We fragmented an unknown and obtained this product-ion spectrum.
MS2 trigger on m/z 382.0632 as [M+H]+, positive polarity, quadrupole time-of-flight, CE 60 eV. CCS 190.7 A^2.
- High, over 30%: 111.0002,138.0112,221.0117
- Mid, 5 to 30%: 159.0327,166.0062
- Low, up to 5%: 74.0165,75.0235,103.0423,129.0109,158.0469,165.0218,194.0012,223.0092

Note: [M+H]+ assumed; M = 382.0632 - 1.0073 = 381.0559 Da.
Accurate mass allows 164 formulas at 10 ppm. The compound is C16H16ClN3O4S (+2.4 ppm, 10 rings plus double bonds).
Assign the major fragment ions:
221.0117 C10H6ClN2O2+, loss of C6H11NO2S
111.0002 C6H4Cl+, loss of C10H13N3O4S
75.0235 C6H3+, loss of C10H14ClN3O4S
Fragments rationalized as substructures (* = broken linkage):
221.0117 *C(=O)c1nn(-c2cccc(Cl)c2)cc1O
111.0002 *c1cccc(Cl)c1
75.0235 *c1cccc(*)c1
In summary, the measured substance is O=C(c1nn(-c2cccc(Cl)c2)cc1O)N1CC(C2CS(=O)(=O)C2)C1, of composition C16H16ClN3O4S.
